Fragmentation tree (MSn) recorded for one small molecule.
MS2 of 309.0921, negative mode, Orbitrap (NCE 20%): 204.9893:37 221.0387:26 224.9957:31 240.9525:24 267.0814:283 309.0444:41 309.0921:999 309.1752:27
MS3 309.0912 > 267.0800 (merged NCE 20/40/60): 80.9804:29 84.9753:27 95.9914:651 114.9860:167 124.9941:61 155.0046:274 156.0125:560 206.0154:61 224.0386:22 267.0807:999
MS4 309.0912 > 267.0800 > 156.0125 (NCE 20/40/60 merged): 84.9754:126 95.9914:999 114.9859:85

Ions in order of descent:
C14H17N2O4S- -(C2H2O)-> C12H15N2O3S- -(C6H9NO)-> C6H6NO2S-
ADDUCT	[M-H]-
FORMULA	C14H18N2O4S
SMILES	COC(=O)c1csc(NC(=O)C2(C)CCN(C(C)=O)C2)c1
